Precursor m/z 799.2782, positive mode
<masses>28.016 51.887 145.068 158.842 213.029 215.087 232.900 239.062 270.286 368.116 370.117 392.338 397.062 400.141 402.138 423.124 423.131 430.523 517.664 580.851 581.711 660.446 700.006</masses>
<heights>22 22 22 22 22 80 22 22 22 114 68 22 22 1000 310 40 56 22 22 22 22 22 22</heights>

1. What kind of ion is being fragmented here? [2M+H]+
2. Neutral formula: C21H22ClN3O3
3. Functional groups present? amide, methoxy, benzene ring, pyrazole, aryl chloride
4. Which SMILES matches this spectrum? COc1ccccc1-c1nn(C)cc1C(=O)NCC(OC)c1ccccc1Cl
5. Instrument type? Bruker timsTOF Pro 2
6. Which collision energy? 20 eV
7. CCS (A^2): 261.1
